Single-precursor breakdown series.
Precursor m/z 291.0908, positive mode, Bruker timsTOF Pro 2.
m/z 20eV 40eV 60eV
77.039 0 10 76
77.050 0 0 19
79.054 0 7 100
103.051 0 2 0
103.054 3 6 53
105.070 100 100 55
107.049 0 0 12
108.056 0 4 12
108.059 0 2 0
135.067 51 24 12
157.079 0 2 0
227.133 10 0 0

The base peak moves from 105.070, C8H9+, at the lowest energy to 79.054, C6H7+, at the highest.
adduct	[M+H]+
fragments	108.056 C5H6N3+, 105.070 C8H9+, 103.054 C8H7+, 79.054 C6H7+, 77.039 C6H5+
formula	C13H14N4O2S
smiles	Cc1cccc(CS(=O)(=O)Nc2[nH]nc(C)c2C#N)c1
